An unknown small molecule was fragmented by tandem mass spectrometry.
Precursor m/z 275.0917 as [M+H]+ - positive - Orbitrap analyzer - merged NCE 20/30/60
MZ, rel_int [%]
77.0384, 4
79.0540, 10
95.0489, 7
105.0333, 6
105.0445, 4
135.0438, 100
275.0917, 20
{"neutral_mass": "274.0841", "precursor_ion": "C15H15O5+", "fragments": "135.0438 C8H7O2+; 95.0489 C6H7O+; 79.0540 C6H7+", "diagnostic_ions": "135.0438 = methylenedioxybenzyl or methoxybenzoyl; 77.0384 = phenyl", "formula": "C15H14O5", "rdbe": "9", "class": "Phenylpropanoids and polyketides / Kavalactones", "np_class": "Shikimates and Phenylpropanoids; Styrylpyrones; Kavalactones and derivatives", "groups": "methoxy; benzene ring", "smiles": "COc1cc(CCc2ccc3c(c2)OCO3)oc(=O)c1", "name": "6-[2-(1,3-benzodioxol-5-yl)ethyl]-4-methoxypyran-2-one"}
